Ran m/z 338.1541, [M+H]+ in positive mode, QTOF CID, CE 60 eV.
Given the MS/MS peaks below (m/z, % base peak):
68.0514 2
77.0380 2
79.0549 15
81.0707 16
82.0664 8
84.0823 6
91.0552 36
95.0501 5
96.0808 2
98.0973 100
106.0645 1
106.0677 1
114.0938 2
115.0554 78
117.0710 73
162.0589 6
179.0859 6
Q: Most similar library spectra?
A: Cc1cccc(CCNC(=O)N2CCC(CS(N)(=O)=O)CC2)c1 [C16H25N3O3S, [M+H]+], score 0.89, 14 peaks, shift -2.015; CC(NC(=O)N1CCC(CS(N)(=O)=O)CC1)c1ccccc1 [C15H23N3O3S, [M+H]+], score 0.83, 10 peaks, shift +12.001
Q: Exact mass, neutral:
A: 337.1460
Q: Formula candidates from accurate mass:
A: C16H21ClFN5 (-0.4 ppm), C16H23N3O3S (+2.4 ppm), C21H20FNO2 (-2.9 ppm), C17H16FN7 (+5.0 ppm); 47 CHNOPSFCl formulas within 10 ppm
Q: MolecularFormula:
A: C16H23N3O3S
Q: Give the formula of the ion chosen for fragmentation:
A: C16H24N3O3S+
Q: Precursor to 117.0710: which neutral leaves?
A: C7H15N3O3S
Q: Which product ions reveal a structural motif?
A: 91.0552 = benzyl/tropylium; 84.0823 = tetrahydropyridinium (piperidine type)
Q: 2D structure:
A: NS(=O)(=O)CC1CCN(C(=O)NC2Cc3ccccc3C2)CC1
